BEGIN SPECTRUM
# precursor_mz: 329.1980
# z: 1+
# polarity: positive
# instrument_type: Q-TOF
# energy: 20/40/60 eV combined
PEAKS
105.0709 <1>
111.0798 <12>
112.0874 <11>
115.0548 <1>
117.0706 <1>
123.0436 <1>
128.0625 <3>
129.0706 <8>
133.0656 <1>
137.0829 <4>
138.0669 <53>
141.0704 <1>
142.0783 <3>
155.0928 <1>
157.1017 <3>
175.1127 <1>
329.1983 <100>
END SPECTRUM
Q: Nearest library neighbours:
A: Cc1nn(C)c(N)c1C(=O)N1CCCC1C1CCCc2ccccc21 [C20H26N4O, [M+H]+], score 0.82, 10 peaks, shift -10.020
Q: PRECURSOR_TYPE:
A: [M+H]+
Q: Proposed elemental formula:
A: C18H24N4O2
Q: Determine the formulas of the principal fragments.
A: 138.0669 C6H8N3O+; 129.0706 C10H9+; 112.0874 C5H10N3+
Q: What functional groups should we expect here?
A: amide, benzene ring, pyrazole
Q: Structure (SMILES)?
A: CCC1(CNC(=O)c2c(C)nn(C)c2N)OCCc2ccccc21
